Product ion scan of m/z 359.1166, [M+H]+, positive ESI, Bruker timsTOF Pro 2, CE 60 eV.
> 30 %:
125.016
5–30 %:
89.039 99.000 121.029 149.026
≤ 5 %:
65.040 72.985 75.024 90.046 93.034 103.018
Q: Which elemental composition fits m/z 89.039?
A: C7H5+
Q: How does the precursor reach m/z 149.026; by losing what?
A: C8H17ClNO3
Q: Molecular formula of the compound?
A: C19H19ClN2O3
Q: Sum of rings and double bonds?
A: 11
Q: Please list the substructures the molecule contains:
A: carboxylic acid, amide, tertiary amine, benzene ring, piperazine, aryl chloride
Q: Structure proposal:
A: C1CN(Cc2ccccc2Cl)CCN1C(=O)c1ccc(C(=O)O)cc1
